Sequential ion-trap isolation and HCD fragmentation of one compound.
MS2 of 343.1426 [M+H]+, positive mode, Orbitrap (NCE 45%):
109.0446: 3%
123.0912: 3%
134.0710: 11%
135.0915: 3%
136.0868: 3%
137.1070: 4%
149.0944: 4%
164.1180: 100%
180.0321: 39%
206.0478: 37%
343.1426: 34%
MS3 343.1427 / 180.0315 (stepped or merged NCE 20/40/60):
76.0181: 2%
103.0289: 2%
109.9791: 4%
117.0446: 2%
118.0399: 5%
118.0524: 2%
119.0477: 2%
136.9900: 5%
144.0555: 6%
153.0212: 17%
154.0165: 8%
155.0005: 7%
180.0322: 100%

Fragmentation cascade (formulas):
C17H20ClN6+, minus C9H13N3 gives C8H7ClN3+
FORMULA	C17H19ClN6
SMILES	CCc1c(C)ncnc1N1CCN(c2ncc(C#N)cc2Cl)CC1
